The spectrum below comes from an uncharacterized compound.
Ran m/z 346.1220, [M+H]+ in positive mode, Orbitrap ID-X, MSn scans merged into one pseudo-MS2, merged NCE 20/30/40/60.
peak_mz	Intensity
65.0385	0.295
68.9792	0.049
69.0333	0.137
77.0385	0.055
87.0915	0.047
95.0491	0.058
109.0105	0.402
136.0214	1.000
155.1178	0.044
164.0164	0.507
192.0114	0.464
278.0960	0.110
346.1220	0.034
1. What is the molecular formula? C17H19N3O3S
2. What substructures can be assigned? amide, benzene ring, piperazine, thiazole
3. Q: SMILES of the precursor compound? O=C(Cn1c(=O)sc2ccccc21)N1CCN(C(=O)C2CC2)CC1
